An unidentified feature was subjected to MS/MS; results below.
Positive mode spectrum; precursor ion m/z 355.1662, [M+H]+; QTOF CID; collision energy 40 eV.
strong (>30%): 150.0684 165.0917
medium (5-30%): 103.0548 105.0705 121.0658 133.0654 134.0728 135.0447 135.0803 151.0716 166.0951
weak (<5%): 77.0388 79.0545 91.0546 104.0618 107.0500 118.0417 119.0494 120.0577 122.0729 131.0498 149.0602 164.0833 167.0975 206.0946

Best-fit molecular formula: C20H22N2O4. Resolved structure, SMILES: COc1ccc(CCN(C)C(=O)COc2cccc(C#N)c2)cc1OC.
